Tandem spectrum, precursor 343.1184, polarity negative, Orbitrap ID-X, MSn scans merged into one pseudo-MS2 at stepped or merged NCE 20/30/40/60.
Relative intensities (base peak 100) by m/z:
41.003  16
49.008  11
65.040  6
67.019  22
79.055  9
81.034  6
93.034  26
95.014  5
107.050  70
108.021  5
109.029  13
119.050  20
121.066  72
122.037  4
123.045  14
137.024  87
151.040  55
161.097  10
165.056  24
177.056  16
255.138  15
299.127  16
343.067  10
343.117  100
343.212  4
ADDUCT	[M-H]-
NEUTRAL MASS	344.1260
PRECURSOR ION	C19H19O6-
FORMULA	C19H20O6
RDBE	10
CLASS	Organoheterocyclic compounds > Lactones > Gamma butyrolactones
GROUPS	lactone, alcohol, furan
SMILES	CC1CC2(O)OC(=O)C3=C2C(CCC3)C12CC(c1ccoc1)OC2=O
